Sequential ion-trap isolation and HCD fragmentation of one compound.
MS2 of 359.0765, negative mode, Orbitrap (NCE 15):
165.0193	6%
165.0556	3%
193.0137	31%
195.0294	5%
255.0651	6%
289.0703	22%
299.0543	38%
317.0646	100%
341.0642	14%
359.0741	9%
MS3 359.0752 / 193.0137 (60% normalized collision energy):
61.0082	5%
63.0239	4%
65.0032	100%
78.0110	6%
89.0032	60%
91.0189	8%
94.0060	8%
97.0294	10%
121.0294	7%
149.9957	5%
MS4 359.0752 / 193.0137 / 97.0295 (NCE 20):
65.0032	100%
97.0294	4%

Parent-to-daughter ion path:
C18H15O8-, minus C9H10O3 gives C9H5O5-, minus C4O3 gives C5H5O2-
Q: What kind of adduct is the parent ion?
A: [M-H]-
Q: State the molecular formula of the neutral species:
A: C18H16O8
Q: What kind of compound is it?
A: O-methylated flavonoids
Q: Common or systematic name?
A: 3-O-acetylpadmatin
Q: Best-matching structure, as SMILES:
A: COc1cc(O)c2c(c1)OC(c1ccc(O)c(O)c1)C(OC(C)=O)C2=O
